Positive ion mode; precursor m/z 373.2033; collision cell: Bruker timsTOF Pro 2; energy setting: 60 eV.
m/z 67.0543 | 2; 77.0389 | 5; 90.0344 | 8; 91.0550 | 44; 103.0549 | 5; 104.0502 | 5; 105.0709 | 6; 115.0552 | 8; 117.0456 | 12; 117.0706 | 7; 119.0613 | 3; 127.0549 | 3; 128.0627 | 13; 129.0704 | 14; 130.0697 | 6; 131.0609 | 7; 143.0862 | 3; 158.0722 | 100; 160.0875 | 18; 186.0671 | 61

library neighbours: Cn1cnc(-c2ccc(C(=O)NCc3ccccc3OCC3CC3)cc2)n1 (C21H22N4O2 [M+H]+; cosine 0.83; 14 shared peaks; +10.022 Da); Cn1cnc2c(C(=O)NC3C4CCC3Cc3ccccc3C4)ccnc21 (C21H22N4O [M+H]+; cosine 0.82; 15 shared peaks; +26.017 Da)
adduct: [M+H]+
formula: C23H24N4O
smiles: Cc1nc(-c2ccc(C(=O)N3C4CCC3CC(c3ccccc3)C4)cc2)n[nH]1
name: (1R,3R,5S)-8-[4-(5-methyl-4H-1,2,4-triazol-3-yl)benzoyl]-3-phenyl-8-azabicyclo[3.2.1]octane
